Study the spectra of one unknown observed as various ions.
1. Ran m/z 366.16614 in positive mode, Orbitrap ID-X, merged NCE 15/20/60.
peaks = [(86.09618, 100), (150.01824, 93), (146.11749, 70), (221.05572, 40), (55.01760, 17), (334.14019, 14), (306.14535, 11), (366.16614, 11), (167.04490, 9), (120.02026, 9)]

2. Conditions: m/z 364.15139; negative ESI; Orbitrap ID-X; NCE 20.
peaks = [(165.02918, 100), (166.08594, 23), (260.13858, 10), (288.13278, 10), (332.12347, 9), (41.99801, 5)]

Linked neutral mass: 365.1589 from 366.16614 as [M+H]+, 365.1587 from 364.15139 as [M-H]-
formula: C17H23N3O6
fragments: from the [M+H]+ precursor, 221.05572 C10H9N2O4+; 150.01824 C7H4NO3+; 146.11749 C7H16NO2+; 86.09618 C5H12N+; 55.01760 C3H3O+
smiles: COC(=O)C(CC(C)C)NC(=O)CCNC(=O)c1ccc([N+](=O)[O-])cc1
